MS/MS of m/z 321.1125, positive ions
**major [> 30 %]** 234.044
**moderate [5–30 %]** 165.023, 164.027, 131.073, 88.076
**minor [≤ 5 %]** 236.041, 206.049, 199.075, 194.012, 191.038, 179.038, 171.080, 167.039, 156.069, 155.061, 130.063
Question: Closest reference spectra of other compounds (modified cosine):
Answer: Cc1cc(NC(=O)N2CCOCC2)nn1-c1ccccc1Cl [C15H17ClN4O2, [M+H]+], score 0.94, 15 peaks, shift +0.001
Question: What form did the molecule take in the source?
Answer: [M+H]+
Question: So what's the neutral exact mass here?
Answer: 320.1040
Question: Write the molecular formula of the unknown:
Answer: C15H17ClN4O2
Question: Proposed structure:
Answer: Cc1cc(NC(=O)N2CCOCC2)nn1-c1cccc(Cl)c1
Question: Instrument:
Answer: Bruker timsTOF Pro 2
Question: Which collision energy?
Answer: 40 eV
Question: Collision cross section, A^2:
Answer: 179.5
